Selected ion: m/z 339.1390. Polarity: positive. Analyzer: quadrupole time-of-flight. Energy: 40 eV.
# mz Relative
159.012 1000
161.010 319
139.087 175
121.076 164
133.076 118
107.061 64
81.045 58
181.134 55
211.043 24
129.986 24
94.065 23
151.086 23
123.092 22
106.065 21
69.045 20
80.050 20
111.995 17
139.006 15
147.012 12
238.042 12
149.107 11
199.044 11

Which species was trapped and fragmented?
[M+H]+
Mass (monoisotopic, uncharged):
338.1310
Precursor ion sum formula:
C16H21ClFN4O+
Identify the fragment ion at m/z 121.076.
C7H9N2+
Write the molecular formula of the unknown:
C16H20ClFN4O
What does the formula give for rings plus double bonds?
8
Substructures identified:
alcohol; aniline nitrogen; pyridine; pyrrolidine; pyrazole; aryl fluoride; aryl chloride
Predicted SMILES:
Fc1cc(Cl)cnc1N1CC(CO)C(c2cnn(C(C)C)c2)C1
